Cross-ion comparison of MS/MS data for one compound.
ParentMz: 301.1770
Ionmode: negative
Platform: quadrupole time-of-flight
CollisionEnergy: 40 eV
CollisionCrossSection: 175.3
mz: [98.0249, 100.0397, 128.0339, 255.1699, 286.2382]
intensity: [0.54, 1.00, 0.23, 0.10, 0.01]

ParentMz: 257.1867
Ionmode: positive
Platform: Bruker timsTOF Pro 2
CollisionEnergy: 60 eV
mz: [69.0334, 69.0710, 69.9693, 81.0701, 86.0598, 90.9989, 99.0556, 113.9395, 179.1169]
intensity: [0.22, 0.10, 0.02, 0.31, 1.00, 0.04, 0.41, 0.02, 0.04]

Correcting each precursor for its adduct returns 256.1788 from 301.1770 as [M+HCOO]-; 256.1794 from 257.1867 as [M+H]+.
1. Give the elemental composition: C13H24N2O3
2. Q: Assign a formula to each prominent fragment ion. from the [M+H]+ precursor, 99.0556 C4H7N2O+, 86.0598 C4H8NO+, 81.0701 C6H9+, 69.0710 C5H9+, 69.0334 C4H5O+
3. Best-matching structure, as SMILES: N(C(=O)NCC1CCCCCC1)C1COCC1O
